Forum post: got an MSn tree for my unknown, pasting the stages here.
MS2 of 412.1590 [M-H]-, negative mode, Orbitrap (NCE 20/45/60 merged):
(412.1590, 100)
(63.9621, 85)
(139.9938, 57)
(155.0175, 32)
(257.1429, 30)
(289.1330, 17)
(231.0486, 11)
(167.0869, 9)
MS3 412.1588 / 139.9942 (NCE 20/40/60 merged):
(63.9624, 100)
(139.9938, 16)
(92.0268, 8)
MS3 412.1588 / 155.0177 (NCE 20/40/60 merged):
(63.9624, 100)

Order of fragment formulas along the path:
C23H26NO4S-, minus C17H22NO2 gives C6H4O2S-
C23H26NO4S-, minus C16H19NO2 gives C7H7O2S-
Q: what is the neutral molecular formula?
C23H27NO4S
Give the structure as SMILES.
CC1(CNC(=O)c2cccc(S(=O)(=O)Cc3ccccc3)c2)CCOC1C1CC1
